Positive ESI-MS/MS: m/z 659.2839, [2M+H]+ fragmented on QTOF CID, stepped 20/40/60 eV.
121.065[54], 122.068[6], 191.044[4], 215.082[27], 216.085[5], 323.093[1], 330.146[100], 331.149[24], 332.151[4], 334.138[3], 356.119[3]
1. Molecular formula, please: C17H19N3O4
2. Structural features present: carboxylic acid, amide, methoxy, benzene ring, pyrrolidine, pyrazole
3. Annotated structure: C1CC(C(=O)O)CN1C(=O)c1cnn(Cc2ccc(OC)cc2)c1
